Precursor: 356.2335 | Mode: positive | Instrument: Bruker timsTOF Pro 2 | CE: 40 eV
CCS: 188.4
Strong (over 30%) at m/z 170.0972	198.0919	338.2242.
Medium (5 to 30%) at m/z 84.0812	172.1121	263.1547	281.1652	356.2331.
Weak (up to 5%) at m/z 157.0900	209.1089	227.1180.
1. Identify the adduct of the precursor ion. [M+H]+
2. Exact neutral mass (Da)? 355.2260
3. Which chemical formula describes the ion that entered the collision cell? C21H30N3O2+
4. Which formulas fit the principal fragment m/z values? 338.2242 C21H28N3O+, 263.1547 C18H19N2+, 198.0919 C13H12NO+, 170.0972 C12H12N+, 84.0812 C5H10N+
5. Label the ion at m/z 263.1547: C18H19N2+
6. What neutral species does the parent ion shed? H2O (water) to 338.2242
7. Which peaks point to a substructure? 84.0812 = tetrahydropyridinium (piperidine type)
8. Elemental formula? C21H29N3O2
9. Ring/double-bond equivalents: 9
10. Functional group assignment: amide, primary amine, benzene ring, pyridine, piperidine
11. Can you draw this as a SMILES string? Cc1nc2ccccc2c(C)c1CC(=O)N1CCC(OCCCN)CC1
12. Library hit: 1-[4-(3-aminopropoxy)piperidin-1-yl]-2-(2,4-dimethylquinolin-3-yl)ethan-1-one
